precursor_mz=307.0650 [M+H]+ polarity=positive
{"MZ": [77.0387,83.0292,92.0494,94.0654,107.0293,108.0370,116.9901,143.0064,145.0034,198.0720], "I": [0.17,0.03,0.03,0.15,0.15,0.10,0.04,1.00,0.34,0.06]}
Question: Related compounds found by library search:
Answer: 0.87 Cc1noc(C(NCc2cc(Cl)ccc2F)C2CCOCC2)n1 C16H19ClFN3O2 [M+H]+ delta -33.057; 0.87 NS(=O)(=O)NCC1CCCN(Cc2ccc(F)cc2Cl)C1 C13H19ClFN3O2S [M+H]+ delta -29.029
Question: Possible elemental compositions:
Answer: C11H13F2N2O4P (-1.2 ppm), C15H12ClFN2O2 (+1.9 ppm), C10H18ClF2O4P (-7.2 ppm), C11H16FN2O3PS (-8.5 ppm); 71 CHNOPSFCl formulas within 10 ppm
Question: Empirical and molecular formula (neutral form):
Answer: C15H12ClFN2O2
Question: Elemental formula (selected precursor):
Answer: C15H13ClFN2O2+
Question: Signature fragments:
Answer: 77.0387 = phenyl
Question: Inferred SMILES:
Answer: NC(=O)c1cccc(NC(=O)Cc2c(F)cccc2Cl)c1
Question: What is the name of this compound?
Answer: 3-[2-(2-chloro-6-fluorophenyl)acetamido]benzamide
Question: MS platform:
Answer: Bruker timsTOF Pro 2
Question: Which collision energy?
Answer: 60 eV
Question: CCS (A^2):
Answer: 173.4
